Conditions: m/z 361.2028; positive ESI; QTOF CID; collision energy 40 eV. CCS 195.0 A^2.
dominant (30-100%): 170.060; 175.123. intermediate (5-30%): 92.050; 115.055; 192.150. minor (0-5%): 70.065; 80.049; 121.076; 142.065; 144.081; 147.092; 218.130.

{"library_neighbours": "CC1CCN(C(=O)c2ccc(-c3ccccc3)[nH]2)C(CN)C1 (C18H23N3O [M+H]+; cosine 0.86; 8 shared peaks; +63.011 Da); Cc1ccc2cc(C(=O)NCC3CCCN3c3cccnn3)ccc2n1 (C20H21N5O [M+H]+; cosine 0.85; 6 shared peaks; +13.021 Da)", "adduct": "[M+H]+", "neutral_mass": "360.1950", "candidate_formulas": "C22H24N4O (+1.4 ppm), C11H26F2N6O5 (+6.2 ppm), C14H31F2N2O4P (-9.5 ppm); 50 CHNOPSFCl formulas within 10 ppm", "formula": "C22H24N4O", "precursor_ion": "C22H25N4O+", "fragments": "192.150 C11H18N3+; 175.123 C11H15N2+; 170.060 C11H8NO+", "smiles": "O=C(NC1CCN(Cc2ccncc2)CC1)c1ccc(-c2ccccc2)[nH]1"}
